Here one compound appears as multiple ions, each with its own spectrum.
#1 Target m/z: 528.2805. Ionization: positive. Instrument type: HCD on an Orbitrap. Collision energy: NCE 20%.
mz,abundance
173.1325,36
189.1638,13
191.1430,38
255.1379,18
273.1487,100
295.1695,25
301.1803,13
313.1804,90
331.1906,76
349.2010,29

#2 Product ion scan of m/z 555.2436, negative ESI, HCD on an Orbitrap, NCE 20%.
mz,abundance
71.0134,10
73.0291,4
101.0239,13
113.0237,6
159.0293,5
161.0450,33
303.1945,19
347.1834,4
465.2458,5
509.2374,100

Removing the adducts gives 510.2467 from 528.2805 as [M+NH4]+; 510.2454 from 555.2436 as [M+HCOO]-.
FORMULA: C26H38O10
FRAGMENTS: from the [M+HCOO]- precursor, 509.2374 C26H37O10-; 303.1945 C19H27O3-; 161.0450 C6H9O5-; 101.0239 C4H5O3-; 71.0134 C3H3O2-
SMILES: C12(C)CCC(OC3OC(CO)C(O)C(O)C3O)C(C)(CO)C1CCC(=C)C2C(=O)CC1=CCOC1=O
